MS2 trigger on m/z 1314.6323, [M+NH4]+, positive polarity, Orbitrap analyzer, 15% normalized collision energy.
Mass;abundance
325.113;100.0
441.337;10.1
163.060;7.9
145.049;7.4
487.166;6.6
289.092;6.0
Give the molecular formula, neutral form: C60H96O30
What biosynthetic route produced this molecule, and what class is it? Terpenoids; Triterpenoids; Oleanane triterpenoids
Give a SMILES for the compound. CC1(C)CCC2(C(=O)OC3OC(COC4OC(CO)C(O)C(O)C4OC4OC(CO)C(O)C(O)C4O)C(O)C(OC4OC(CO)C(O)C(O)C4O)C3O)CCC3(C)C(=CCC4C5(C)CCC(O)C(C)(C(=O)OC6OC(CO)C(O)C(O)C6O)C5CCC43C)C2C1
Genus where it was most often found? Gypsophila
